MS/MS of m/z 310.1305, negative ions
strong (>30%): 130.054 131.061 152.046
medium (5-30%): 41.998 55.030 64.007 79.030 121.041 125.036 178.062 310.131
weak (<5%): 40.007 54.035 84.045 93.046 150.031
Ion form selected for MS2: [M-H]-. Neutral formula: C16H17N5O2. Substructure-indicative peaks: 41.998 = cyanate. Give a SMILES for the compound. c1(C)nc2ccccc2n1C1CN(c2cc(=O)n(C)c(=O)[nH]2)C1. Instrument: Orbitrap ID-X, MSn scans merged into one pseudo-MS2. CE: stepped or merged NCE 20/30/40/45/60.
